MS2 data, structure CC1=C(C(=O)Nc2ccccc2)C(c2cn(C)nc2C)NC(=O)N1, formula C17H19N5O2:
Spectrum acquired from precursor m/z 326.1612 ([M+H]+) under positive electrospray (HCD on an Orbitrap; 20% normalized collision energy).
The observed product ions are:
# dominant, over 30%
97.076 / 137.034 / 230.092 / 326.161
# minor, up to 5%
233.103
